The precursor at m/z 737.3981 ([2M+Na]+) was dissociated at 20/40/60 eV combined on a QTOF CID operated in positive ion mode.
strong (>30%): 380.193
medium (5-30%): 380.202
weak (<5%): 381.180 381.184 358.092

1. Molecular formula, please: C20H27N3O3
